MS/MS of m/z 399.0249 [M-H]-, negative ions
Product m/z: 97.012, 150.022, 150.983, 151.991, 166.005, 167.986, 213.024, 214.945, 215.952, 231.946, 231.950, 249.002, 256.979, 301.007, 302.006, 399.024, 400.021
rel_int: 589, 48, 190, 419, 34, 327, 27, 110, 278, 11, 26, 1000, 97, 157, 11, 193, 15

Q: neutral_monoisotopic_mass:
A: 400.0318
Q: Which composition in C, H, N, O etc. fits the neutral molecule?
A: C16H17ClN2O4S2
Q: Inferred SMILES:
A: Cc1ccc(C(=O)Nc2ccc(Cl)c(S(=O)(=O)N3CCOCC3)c2)s1
Q: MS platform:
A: Bruker timsTOF Pro 2
Q: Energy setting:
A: 40 eV
Q: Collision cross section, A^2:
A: 191.3
